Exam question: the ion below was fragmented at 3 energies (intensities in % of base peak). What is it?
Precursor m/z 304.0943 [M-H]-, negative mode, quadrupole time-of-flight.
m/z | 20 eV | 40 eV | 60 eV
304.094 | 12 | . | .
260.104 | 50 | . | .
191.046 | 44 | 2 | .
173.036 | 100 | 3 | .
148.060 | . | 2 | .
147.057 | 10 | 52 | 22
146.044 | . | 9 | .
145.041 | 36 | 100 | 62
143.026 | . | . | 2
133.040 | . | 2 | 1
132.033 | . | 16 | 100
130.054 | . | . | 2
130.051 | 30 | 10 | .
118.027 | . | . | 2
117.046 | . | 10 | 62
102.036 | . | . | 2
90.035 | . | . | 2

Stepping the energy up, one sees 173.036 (C9H5N2O2-) lose its lead to 132.033 (C7H4N2O-).
fragments	260.104 C13H14N3O3-, 173.036 C9H5N2O2-, 147.057 C8H7N2O-, 145.041 C8H5N2O-, 132.033 C7H4N2O-, 130.051 C5H8NO3-, 117.046 C7H5N2-
formula	C14H15N3O5
smiles	O=C(O)C1COCCN1C(=O)Cn1c(=O)[nH]c2ccccc21
name	4-[2-(2-oxo-2,3-dihydro-1H-1,3-benzodiazol-1-yl)acetyl]morpholine-3-carboxylic acid
